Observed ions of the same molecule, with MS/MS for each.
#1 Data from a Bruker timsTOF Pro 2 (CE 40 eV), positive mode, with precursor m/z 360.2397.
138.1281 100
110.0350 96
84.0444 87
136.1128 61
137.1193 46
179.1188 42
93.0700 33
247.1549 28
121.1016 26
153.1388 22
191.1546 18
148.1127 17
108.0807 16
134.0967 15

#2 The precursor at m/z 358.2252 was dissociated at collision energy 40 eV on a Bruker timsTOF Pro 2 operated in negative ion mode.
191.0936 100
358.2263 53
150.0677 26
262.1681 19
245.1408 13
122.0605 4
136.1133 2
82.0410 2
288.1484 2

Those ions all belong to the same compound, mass 359.2324 from 360.2397 as [M+H]+, 359.2325 from 358.2252 as [M-H]-.
Molecular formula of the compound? C19H29N5O2. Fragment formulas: from the [M-H]- precursor, 262.1681 C13H20N5O-, 245.1408 C13H17N4O-, 191.0936 C9H11N4O-, 150.0677 C7H8N3O-, 122.0605 C7H8NO-. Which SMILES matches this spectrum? Cc1n[nH]nc1C(=O)N1CCCC2C(NC(=O)CC3(C)CC3)C(C)(C)C21.
